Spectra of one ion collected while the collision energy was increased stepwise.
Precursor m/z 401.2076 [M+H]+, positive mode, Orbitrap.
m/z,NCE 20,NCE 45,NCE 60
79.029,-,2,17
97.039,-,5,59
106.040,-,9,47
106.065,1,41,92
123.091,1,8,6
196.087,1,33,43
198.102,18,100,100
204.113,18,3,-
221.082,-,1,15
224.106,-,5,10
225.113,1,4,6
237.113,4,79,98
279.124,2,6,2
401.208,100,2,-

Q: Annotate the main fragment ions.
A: 237.113 C14H13N4+, 221.082 C13H9N4+, 196.087 C12H10N3+, 106.065 C7H8N+
Q: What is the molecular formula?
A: C23H24N6O
Q: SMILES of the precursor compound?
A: Cc1ccc(-c2nc3cnccn3c2NCCC(=O)NC(C)c2ccccn2)cc1
